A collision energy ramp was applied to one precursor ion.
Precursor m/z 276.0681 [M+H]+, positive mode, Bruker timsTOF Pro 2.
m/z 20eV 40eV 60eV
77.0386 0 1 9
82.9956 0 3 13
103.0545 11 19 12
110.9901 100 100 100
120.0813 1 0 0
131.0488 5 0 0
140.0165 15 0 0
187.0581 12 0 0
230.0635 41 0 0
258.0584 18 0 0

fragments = 258.0584 C14H12NO2S+; 230.0635 C13H12NOS+; 140.0165 C6H6NOS+; 110.9901 C5H3OS+; 103.0545 C8H7+; 82.9956 C4H3S+
formula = C14H13NO3S
smiles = O=C(NCC(C(=O)O)c1ccccc1)c1cccs1
